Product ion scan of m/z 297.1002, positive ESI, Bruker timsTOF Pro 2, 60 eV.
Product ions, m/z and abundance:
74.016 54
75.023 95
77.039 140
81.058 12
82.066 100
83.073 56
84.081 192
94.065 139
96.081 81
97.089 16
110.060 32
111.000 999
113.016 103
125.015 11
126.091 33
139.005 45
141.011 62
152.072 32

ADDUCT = [M+H]+
PRECURSOR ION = C14H18ClN2O3+
FRAGMENTS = 111.000 C6H4Cl+; 84.081 C5H10N+; 77.039 C6H5+
DIAGNOSTIC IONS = 84.081 = tetrahydropyridinium (piperidine type), 77.039 = phenyl
FORMULA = C14H17ClN2O3
SMILES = NC(=O)C1CCCN(C(=O)COc2ccc(Cl)cc2)C1
NAME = 1-[2-(4-chlorophenoxy)acetyl]piperidine-3-carboxamide
